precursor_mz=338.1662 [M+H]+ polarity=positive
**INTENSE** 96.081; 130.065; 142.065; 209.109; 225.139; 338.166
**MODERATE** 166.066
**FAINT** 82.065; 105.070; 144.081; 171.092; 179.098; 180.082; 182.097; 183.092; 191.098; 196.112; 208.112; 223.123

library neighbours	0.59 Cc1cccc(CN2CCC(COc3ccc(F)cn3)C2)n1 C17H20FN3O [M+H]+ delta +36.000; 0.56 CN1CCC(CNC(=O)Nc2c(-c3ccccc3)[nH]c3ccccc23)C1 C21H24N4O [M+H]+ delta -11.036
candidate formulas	C20H20FN3O (-0.3 ppm), C14H25ClF5N (-1.9 ppm), C17H21F2N3O2 (-3.7 ppm); 20 CHNOPSFCl formulas within 5 ppm
formula	C20H20FN3O
fragments	225.139 C15H17N2+, 209.109 C11H14FN2O+, 183.092 C12H11N2+, 166.066 C9H9FNO+, 144.081 C10H10N+, 142.065 C10H8N+, 130.065 C9H8N+, 96.081 C6H10N+
groups	tertiary amine, benzene ring, pyridine, pyrrolidine, aryl fluoride
smiles	c1cnc2ccccc2c1CN1CCC(COc2ccc(F)cn2)C1
instrument	Orbitrap ID-X
collision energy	NCE 30
